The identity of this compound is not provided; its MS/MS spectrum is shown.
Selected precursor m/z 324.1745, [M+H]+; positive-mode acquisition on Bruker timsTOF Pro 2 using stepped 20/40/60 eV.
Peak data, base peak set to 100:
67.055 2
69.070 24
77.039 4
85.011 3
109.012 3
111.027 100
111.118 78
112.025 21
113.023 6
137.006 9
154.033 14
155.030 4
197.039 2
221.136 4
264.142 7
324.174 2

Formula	C16H25N3O2S
Name	3-(carbamoylamino)-N-(1,4-dimethylcyclohexyl)-3-(thiophen-2-yl)propanamide
Smiles	CC1CCC(C)(NC(=O)CC(NC(N)=O)c2cccs2)CC1
